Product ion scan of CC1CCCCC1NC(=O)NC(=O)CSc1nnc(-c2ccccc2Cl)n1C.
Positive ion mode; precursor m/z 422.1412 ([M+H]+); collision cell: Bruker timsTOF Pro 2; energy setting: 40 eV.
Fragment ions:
(101.035,25) [C3H5N2O2+]
(165.022,57)
(193.017,20)
(266.015,100) [C11H9ClN3OS+]
(309.021,88) [C12H10ClN4O2S+]
Collision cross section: 206.8
